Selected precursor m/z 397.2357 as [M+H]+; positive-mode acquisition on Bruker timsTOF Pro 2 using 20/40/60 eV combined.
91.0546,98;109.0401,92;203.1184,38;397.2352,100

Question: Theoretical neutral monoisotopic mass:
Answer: 396.2274
Question: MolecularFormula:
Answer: C21H28N6O2
Question: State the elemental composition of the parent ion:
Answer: C21H29N6O2+
Question: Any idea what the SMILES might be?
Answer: Cn1cc(C(=O)N2CCN(C(=O)N3CCN(Cc4ccccc4)CC3)CC2)cn1
Question: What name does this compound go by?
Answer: 1-(4-benzylpiperazine-1-carbonyl)-4-(1-methyl-1H-pyrazole-4-carbonyl)piperazine
